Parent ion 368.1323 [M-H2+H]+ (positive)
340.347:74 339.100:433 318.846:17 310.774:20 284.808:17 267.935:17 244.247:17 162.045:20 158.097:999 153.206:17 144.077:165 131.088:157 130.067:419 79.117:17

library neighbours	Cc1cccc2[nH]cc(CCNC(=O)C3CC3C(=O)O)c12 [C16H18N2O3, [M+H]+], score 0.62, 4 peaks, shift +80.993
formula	C21H23NO3S
fragments	158.097 C11H12N+; 130.067 C9H8N+
smiles	CCS(=O)(=O)c1cccc(CC(=O)N2Cc3ccccc3C3(CC3)C2)c1
instrument	Bruker timsTOF Pro 2
collision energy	40 eV
ccs	182.8
